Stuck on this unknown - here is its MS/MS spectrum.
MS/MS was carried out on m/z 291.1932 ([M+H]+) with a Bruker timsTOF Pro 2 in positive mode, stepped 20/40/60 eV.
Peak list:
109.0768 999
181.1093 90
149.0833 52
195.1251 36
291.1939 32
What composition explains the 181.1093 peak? C8H13N4O+
From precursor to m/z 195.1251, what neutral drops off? C5H8N2
Neutral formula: C14H22N6O
What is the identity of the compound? 5-[(2S,4R)-1-[(1,5-dimethyl-1H-pyrazol-4-yl)methyl]-4-methoxypyrrolidin-2-yl]-3-methyl-1H-1,2,4-triazole
Structure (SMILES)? n1(C)ncc(CN2CC(OC)CC2c2nc(C)n[nH]2)c1C
